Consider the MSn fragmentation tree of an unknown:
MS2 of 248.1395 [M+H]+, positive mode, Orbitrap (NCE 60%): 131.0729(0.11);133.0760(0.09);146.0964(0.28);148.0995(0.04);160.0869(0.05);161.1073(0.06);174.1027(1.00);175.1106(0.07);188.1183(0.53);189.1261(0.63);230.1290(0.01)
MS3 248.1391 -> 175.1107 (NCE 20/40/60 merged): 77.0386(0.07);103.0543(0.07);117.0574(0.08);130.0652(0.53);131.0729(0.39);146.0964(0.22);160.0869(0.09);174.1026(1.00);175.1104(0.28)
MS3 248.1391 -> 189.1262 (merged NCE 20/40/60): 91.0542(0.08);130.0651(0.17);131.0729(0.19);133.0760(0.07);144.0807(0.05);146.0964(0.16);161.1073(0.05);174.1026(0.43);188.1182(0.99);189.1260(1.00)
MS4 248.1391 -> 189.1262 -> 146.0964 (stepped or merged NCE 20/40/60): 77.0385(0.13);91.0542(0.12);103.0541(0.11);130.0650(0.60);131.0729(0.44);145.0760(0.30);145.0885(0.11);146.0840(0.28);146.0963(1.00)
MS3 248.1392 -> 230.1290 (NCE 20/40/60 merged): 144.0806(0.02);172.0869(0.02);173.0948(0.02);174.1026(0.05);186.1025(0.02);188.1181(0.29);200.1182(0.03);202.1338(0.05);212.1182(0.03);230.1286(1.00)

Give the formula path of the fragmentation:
C13H18N3O2+ -(C2H3O2)-> C11H15N3+ -(CH3N2)-> C10H12N+
C13H18N3O2+ -(H2O)-> C13H16N3O+
{"formula": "C13H17N3O2", "smiles": "Cc1nc2c(c(C)nn2C)c(C)c1CCC(=O)O"}
